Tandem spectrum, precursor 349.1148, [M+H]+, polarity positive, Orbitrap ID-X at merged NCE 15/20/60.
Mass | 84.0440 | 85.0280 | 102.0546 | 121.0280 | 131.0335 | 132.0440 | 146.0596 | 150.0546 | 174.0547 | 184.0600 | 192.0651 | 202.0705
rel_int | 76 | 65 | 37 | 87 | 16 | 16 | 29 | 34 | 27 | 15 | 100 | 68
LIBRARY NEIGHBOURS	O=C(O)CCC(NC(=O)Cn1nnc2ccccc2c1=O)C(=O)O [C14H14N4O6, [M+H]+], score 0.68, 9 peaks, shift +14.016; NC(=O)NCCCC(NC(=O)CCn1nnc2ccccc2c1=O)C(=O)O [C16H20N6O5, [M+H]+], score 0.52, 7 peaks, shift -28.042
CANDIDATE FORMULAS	C15H16N4O6 (+1.5 ppm), C12H20ClF3N2O4 (+3.3 ppm), C24H13FN2 (+3.6 ppm), C11H15F3N8S (-5.0 ppm); 49 CHNOPSFCl formulas within 5 ppm
FORMULA	C15H16N4O6
PRECURSOR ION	C15H17N4O6+
FRAGMENTS	202.0705 C8H12NO5+, 184.0600 C8H10NO4+, 150.0546 C8H8NO2+, 131.0335 C5H7O4+, 102.0546 C4H8NO2+, 85.0280 C4H5O2+, 84.0440 C4H6NO+
RDBE	10
SMILES	O=C(O)CCC(NC(=O)CCn1nnc2ccccc2c1=O)C(=O)O
